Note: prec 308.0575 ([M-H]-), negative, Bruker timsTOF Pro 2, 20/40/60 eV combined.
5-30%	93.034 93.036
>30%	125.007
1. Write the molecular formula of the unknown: C15H13F2NO2S
2. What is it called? N-[2-(benzenesulfinyl)ethyl]-2,3-difluorobenzamide
3. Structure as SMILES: O=C(NCCS(=O)c1ccccc1)c1cccc(F)c1F
